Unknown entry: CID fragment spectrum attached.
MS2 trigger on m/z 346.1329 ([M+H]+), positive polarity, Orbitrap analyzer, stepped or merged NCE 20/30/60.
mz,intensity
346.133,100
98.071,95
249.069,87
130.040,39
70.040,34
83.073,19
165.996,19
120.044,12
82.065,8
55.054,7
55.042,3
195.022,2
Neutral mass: 345.1259
Deduce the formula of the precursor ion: C16H20N5O2S+
Determine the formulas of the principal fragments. 249.069 C12H13N2O2S+, 130.040 C7H4N3+, 98.071 C4H8N3+
Label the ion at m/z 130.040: C7H4N3+
Neutral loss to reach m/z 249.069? C4H7N3
What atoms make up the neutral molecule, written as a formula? C16H19N5O2S
double_bond_equivalents: 10
Functional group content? nitrile, sulfonamide, benzene ring, piperidine
Structure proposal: CCn1cnnc1C1CCCCN1S(=O)(=O)c1cccc(C#N)c1
